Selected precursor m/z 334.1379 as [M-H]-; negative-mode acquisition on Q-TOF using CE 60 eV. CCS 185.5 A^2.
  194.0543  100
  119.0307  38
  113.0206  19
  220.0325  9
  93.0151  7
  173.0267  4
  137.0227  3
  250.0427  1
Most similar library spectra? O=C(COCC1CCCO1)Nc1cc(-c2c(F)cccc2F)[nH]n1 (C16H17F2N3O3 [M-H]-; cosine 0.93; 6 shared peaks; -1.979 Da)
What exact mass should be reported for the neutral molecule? 335.1445
Best-fit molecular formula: C17H19F2N3O2
Going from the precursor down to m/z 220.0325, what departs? C7H14O
Please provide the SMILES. O=C(COC1CCCCC1)Nc1cc(-c2c(F)cccc2F)[nH]n1
